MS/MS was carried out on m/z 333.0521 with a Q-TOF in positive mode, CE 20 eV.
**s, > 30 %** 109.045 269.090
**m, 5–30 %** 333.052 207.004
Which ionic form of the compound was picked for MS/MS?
[M+H]+
Formula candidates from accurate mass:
C13H11F3N2O3S (+1.7 ppm), C16H5FN6O2 (-2.9 ppm), C18H17ClS2 (-3.6 ppm), C10H15F3N2O3S2 (-8.4 ppm); 111 CHNOPSFCl formulas within 10 ppm
State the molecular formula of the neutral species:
C13H11F3N2O3S
Peak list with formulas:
109.045 C7H6F+
Peaks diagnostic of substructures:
109.045 = fluorobenzyl
Annotation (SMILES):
c1cc(F)cc(CS(=O)(=O)Nc2ncccc2OC(F)F)c1
Title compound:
N-[3-(difluoromethoxy)pyridin-2-yl]-1-(3-fluorophenyl)methanesulfonamide
